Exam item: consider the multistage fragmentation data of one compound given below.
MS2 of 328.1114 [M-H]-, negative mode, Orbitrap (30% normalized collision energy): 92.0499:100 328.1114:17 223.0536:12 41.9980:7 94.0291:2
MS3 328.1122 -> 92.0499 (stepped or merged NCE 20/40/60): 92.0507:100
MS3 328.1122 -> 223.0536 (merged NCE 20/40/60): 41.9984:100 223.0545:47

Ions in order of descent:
C17H18N3O2S- -(C11H12N2O2S)-> C6H6N-
C17H18N3O2S- -(C7H7N)-> C10H11N2O2S-
Formula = C17H19N3O2S
Smiles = O=C(NCCc1ccncc1)c1ccc(OC2CCSC2)nc1
Name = N-(2-(pyridin-4-yl)ethyl)-6-((tetrahydrothiophen-3-yl)oxy)nicotinamide
